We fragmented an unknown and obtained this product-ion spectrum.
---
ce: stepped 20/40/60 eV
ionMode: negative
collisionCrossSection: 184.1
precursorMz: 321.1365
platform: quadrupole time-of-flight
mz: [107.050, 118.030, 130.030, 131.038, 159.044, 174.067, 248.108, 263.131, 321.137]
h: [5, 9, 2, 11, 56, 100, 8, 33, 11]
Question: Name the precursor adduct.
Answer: [M-H]-
Question: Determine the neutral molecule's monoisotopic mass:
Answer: 322.1430
Question: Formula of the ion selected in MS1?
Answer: C18H17N4O2-
Question: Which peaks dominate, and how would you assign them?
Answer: 263.131 C16H15N4-, 174.067 C9H8N3O-, 118.030 C7H4NO-, 107.050 C7H7O-
Question: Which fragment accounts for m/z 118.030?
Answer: C7H4NO-
Question: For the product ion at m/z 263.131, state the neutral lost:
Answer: C2H2O2
Question: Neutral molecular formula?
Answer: C18H18N4O2
Question: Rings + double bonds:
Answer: 12
Question: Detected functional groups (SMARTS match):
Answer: amide, benzene ring
Question: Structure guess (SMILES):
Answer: Cc1cccc(NC(=O)COc2ccc(-c3ncnn3C)cc2)c1
Question: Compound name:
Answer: 2-[4-(1-methyl-1H-1,2,4-triazol-5-yl)phenoxy]-N-(3-methylphenyl)acetamide
